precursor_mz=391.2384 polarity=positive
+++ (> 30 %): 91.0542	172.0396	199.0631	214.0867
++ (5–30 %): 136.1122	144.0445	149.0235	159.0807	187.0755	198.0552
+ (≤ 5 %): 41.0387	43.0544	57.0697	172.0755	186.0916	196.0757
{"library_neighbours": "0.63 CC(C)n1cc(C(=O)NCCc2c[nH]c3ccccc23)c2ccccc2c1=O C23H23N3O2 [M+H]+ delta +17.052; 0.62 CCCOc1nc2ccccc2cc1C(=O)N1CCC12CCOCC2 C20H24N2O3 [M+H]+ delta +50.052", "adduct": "[M+H]+", "neutral_mass": "390.2307", "candidate_formulas": "C16H32FN6O2P (+0.7 ppm), C25H30N2O2 (+1.0 ppm), C24H35ClO2 (-3.7 ppm), C17H34F4N2OS (-4.3 ppm); 24 CHNOPSFCl formulas within 5 ppm", "formula": "C25H30N2O2", "precursor_ion": "C25H31N2O2+", "fragments": "214.0867 C13H12NO2+, 159.0807 C11H11O+, 136.1122 C9H14N+, 91.0542 C7H7+, 41.0387 C3H5+", "diagnostic_ions": "91.0542 = benzyl/tropylium", "smiles": "CC(C)c1cc(C=C(C#N)C(=O)NCCCc2ccccc2)cc(C(C)C)c1O", "instrument": "Orbitrap ID-X", "collision_energy": "NCE 60"}
